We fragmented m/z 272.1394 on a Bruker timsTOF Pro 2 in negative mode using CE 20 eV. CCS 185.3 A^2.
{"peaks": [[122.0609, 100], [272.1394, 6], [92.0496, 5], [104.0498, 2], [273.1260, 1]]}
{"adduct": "[M-H]-", "neutral_mass": "273.1477", "formula": "C15H19N3O2", "precursor_ion": "C15H18N3O2-", "fragments": "122.0609 C7H8NO-; 92.0496 C6H6N-", "groups": "amide, alcohol, aniline nitrogen, benzene ring", "smiles": "CN(C)C(=O)c1ccc(CNc2cccc(CO)c2)[nH]1"}
